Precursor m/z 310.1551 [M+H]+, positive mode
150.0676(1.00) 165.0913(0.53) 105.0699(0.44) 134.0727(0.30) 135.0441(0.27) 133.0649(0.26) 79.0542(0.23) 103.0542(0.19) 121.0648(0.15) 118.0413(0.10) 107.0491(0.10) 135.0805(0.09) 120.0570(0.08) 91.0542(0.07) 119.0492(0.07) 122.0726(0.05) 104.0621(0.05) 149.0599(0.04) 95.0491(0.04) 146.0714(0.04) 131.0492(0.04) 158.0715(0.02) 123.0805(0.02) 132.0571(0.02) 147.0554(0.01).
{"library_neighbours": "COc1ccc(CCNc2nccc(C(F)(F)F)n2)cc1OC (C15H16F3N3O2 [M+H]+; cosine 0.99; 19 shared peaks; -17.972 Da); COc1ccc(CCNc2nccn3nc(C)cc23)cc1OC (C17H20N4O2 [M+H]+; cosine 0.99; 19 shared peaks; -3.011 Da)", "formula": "C18H19N3O2", "fragments": "165.0913 C10H13O2+, 150.0676 C9H10O2+, 135.0441 C8H7O2+, 134.0727 C9H10O+, 133.0649 C9H9O+, 105.0699 C8H9+, 103.0542 C8H7+, 79.0542 C6H7+", "diagnostic_ions": "121.0648 = methoxybenzyl, 107.0491 = hydroxybenzyl", "smiles": "COc1ccc(CCNc2cnc3ccccc3n2)cc1OC", "instrument": "Orbitrap ID-X", "collision_energy": "NCE 60%"}
